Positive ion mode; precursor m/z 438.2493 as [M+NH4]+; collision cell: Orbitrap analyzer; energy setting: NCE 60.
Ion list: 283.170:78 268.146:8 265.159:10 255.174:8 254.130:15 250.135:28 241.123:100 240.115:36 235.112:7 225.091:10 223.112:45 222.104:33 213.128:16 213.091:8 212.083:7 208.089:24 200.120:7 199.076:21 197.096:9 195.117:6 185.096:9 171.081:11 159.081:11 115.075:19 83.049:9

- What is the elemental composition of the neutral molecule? C23H32O7
- Record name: Methyl 6-(acetyloxy)-1,7,11-trihydroxyabieta-8(14),9(11),12-trien-18-oate
- Deduced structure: O(C)C(=O)C1(C)CCC(O)C2(C)c3c(O)cc(C(C)C)cc3C(O)C(OC(C)=O)C12
